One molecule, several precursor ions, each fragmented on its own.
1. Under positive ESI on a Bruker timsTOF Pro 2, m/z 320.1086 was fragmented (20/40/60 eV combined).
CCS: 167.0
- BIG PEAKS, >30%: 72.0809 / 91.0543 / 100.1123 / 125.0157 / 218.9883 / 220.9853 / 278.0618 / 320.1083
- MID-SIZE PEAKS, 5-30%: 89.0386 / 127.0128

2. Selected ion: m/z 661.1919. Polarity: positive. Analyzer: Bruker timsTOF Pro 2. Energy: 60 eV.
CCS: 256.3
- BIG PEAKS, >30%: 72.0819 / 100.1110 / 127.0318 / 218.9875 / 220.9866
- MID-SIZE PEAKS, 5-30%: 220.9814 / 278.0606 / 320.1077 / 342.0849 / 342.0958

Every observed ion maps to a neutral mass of 319.1013 from 320.1086 as [M+H]+; 319.1013 from 661.1919 as [2M+Na]+.
Question: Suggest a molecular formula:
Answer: C14H22ClNO3S
Question: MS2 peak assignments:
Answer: from the [2M+Na]+ precursor, 100.1110 C6H14N+, 72.0819 C4H10N+
Question: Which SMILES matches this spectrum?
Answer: CCCN(CCC)S(=O)(=O)c1cc(Cl)c(C)cc1OC
Question: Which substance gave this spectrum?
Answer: 5-chloro-2-methoxy-4-methyl-N,N-dipropylbenzene-1-sulfonamide
